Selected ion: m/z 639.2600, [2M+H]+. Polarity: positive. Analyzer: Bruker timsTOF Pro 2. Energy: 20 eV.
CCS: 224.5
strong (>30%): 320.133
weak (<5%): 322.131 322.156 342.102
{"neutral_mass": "319.1256", "formula": "C12H16F3N5O2", "precursor_ion": "C24H33F6N10O4+", "fragments": "320.133 C12H17F3N5O2+"}
